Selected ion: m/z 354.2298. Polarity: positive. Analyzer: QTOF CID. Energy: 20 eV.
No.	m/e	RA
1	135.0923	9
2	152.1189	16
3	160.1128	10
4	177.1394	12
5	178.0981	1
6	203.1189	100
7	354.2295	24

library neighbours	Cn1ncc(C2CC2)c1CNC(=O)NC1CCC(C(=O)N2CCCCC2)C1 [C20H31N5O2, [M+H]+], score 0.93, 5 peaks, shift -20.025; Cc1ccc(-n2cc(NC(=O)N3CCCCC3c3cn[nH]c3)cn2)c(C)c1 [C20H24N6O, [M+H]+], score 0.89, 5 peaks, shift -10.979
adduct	[M+H]+
formula	C20H27N5O
rdbe	10
smiles	Cn1ncc(C2CC2)c1CNC(=O)NC1CCCC1Cc1ccccn1
